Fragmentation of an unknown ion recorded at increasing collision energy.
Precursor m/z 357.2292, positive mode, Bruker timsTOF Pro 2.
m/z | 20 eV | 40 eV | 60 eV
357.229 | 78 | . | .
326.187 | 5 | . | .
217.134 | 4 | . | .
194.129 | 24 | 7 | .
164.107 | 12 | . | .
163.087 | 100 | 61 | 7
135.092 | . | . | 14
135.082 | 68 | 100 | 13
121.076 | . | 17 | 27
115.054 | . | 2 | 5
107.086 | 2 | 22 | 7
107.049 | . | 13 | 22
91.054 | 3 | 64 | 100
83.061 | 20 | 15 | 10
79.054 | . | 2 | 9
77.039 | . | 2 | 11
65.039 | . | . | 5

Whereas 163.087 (C9H11N2O+) is the most intense fragment under gentle conditions, 91.054 (C7H7+) prevails under harsh ones.
{"adduct": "[M+H]+", "fragments": "194.129 C10H16N3O+, 164.107 C10H14NO+, 163.087 C9H11N2O+, 135.092 C8H11N2+, 135.082 C9H11O+, 121.076 C7H9N2+, 107.086 C8H11+, 107.049 C7H7O+", "formula": "C20H28N4O2", "smiles": "CCOc1ccccc1CNCC1CCC(=O)N(C)C1c1nccn1C"}
